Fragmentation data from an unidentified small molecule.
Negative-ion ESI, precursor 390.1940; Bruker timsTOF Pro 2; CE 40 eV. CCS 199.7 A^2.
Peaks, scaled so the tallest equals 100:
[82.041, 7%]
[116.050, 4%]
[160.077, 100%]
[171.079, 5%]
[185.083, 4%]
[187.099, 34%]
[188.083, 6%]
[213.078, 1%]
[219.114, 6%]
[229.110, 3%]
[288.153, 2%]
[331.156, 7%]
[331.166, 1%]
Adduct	[M-H]-
Formula	C22H25N5O2
Name	3-acetamido-N-[(5-methyl-1H-1,2,4-triazol-3-yl)(phenyl)methyl]-3-(4-methylphenyl)propanamide
Smiles	C(C(=O)NC(c1ccccc1)c1n[nH]c(C)n1)C(NC(C)=O)c1ccc(C)cc1
